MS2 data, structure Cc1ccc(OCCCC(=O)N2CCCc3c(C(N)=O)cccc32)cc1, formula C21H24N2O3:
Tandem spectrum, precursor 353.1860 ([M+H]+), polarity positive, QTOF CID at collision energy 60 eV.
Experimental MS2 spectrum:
106.0656 62 C7H8N+
115.0547 38 C9H7+
130.0656 82 C9H8N+
132.0445 43 C8H6NO+
132.0814 29 C9H10N+
142.0654 47 C10H8N+
146.0970 25 C10H12N+
157.0401 63 C9H5N2O+
158.0605 47 C10H8NO+
175.0507 100 C9H7N2O2+
186.0555 33 C11H8NO2+
199.0872 68 C12H11N2O+
